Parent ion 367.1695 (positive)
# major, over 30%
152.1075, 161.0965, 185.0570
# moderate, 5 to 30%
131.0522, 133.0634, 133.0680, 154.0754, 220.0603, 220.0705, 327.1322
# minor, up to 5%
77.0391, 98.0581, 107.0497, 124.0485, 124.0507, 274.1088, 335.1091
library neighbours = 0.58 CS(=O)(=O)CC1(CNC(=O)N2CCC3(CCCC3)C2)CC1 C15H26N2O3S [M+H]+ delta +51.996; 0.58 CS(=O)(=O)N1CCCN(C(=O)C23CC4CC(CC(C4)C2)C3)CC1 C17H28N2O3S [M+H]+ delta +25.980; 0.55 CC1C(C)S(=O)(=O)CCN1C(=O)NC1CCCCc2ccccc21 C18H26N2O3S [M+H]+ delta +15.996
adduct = [M+H]+
candidate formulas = C16H31O5PS (-2.1 ppm), C18H26N2O4S (+2.4 ppm), C17H31ClO4S (-2.6 ppm), C9H25F3N8S2 (+7.2 ppm), C15H28Cl2N4O2 (+9.0 ppm); 75 CHNOPSFCl formulas within 10 ppm
formula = C18H26N2O4S
groups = amide; sulfonamide; benzene ring; piperidine
smiles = CC1(C)CC(NC(=O)C2CCCN(S(C)(=O)=O)C2)c2ccccc2O1
instrument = Bruker timsTOF Pro 2
collision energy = 20/40/60 eV combined
ccs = 258.8
